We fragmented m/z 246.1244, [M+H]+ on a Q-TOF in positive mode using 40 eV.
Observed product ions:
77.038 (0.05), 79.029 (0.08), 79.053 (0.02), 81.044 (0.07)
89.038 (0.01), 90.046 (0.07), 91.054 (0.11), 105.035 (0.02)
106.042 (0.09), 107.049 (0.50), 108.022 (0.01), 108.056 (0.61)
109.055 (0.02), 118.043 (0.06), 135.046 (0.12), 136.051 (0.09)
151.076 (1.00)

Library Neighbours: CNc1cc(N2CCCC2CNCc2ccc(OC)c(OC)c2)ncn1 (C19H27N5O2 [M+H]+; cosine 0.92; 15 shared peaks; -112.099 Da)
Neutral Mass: 245.1164
Formula: C13H15N3O2
Fragments: 151.076 C9H11O2+; 135.046 C8H7O2+; 108.056 C5H6N3+; 107.049 C7H7O+; 91.054 C7H7+
Smiles: O(C)c1ccc(CNc2ncccn2)cc1OC
